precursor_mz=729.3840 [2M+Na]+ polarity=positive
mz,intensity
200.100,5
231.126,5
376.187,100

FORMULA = C18H23N7O
INSTRUMENT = Bruker timsTOF Pro 2
COLLISION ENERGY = 60 eV
CCS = 248.8
